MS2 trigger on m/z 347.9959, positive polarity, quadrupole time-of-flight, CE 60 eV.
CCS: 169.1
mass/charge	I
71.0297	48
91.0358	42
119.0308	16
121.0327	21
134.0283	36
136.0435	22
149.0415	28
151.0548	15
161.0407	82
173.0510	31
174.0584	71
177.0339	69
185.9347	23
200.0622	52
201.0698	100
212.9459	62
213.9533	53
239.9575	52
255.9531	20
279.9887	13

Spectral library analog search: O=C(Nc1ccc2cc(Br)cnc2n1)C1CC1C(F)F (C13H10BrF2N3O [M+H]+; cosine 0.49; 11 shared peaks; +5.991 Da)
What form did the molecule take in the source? [M+H]+
Q: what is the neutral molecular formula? C12H9BrF3N3O
Connectivity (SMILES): O=C(Nc1nc2cc(Br)c(F)cc2[nH]1)C1(C(F)F)CC1
